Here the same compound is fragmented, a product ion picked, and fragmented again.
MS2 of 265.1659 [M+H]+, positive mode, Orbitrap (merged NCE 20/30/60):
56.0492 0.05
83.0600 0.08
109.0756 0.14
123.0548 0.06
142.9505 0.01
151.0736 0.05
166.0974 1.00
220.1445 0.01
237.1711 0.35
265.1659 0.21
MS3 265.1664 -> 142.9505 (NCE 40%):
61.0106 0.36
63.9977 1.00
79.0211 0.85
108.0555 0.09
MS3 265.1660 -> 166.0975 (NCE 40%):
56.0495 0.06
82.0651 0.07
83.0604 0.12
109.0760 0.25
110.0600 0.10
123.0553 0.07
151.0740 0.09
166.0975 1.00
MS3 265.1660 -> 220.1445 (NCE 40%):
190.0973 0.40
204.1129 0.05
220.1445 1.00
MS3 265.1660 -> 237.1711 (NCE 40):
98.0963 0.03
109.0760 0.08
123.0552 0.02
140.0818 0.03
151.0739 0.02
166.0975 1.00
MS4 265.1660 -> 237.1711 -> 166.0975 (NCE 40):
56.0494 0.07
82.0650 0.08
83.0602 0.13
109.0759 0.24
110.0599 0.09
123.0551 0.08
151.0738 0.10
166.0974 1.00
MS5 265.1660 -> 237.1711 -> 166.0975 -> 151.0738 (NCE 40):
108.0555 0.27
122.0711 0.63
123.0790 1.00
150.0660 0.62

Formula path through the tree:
C13H21N4O2+ -(C5H9NO)-> C8H12N3O+
C13H21N4O2+ -(CH3NO)-> C12H18N3O+
C13H21N4O2+ -(CO)-> C12H21N4O+ -(C4H9N)-> C8H12N3O+ -(CH3)-> C7H9N3O+
Best-fit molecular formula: C13H20N4O2. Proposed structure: C1(CCC)C(=O)NCCN1c1nc(C)cc(OC)n1. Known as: 4-(4-methoxy-6-methylpyrimidin-2-yl)-3-propylpiperazin-2-one.
